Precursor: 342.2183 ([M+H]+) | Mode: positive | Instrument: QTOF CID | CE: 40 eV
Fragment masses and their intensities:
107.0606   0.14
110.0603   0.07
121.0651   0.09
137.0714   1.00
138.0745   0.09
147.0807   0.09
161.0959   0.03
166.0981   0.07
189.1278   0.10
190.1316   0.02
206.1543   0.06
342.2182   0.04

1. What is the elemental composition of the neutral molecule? C20H27N3O2
2. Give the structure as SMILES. C1Cc2[nH]nc(CN3CCC(c4cccc(OC)c4)C3(C)C)c2CO1
